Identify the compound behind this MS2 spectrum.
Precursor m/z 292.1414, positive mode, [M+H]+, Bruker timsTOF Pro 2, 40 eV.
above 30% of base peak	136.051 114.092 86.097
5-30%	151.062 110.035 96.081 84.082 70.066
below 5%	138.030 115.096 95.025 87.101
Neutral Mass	291.1331
Precursor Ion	C13H18N5O3+
Fragments	136.051 C6H6N3O+, 114.092 C6H12NO+, 86.097 C5H12N+
Formula	C13H17N5O3
Rdbe	8
Groups	methoxy, tertiary amine, morpholine, pyrimidine
Smiles	COc1cc(-c2noc(C3CN(C)CC(C)O3)n2)ncn1
Name	(2R,6R)-2-[3-(6-methoxypyrimidin-4-yl)-1,2,4-oxadiazol-5-yl]-4,6-dimethylmorpholine
